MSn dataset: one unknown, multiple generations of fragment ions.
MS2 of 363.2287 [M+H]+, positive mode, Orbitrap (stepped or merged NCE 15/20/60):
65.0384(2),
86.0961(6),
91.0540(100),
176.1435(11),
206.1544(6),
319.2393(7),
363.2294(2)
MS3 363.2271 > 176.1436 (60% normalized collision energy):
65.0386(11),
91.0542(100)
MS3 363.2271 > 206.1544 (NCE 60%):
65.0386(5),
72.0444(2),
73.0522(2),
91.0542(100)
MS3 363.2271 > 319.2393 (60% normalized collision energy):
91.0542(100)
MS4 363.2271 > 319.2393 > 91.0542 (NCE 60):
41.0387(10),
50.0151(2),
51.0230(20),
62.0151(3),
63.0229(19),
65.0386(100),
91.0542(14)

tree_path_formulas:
C20H31N2O4+ -(C8H13NO4)-> C12H18N+
C20H31N2O4+ -(C7H11NO3)-> C13H20NO+
C20H31N2O4+ -(CO2)-> C19H31N2O2+ -(C12H24N2O2)-> C7H7+
- MolecularFormula: C20H30N2O4
- Molecule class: Benzenoids > Benzene and substituted derivatives
- So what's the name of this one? calpeptin
- Give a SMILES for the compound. CCCCC(C=O)NC(=O)C(CC(C)C)NC(=O)OCc1ccccc1
